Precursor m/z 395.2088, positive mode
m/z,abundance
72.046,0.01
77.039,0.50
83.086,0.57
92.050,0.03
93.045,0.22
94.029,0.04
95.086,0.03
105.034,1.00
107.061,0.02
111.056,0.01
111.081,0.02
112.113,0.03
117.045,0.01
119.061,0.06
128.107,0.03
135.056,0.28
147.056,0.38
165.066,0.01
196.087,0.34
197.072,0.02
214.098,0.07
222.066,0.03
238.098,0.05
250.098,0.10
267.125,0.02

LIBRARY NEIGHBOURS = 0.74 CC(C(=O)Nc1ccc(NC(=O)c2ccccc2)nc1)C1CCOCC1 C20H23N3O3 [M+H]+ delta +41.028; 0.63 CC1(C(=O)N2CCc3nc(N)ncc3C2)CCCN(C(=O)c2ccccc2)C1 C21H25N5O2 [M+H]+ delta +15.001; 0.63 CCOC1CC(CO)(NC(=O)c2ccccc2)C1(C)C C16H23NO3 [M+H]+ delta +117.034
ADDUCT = [M+H]+
FORMULA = C22H26N4O3
FRAGMENTS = 250.098 C15H12N3O+, 196.087 C12H10N3+, 147.056 C8H7N2O+, 135.056 C7H7N2O+, 105.034 C7H5O+, 93.045 C5H5N2+, 83.086 C6H11+, 77.039 C6H5+
SMILES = O=C(CCNC(=O)C1CCCCC1)Nc1ccc(NC(=O)c2ccccc2)nc1
INSTRUMENT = Bruker timsTOF Pro 2
COLLISION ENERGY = 60 eV
CCS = 209.2
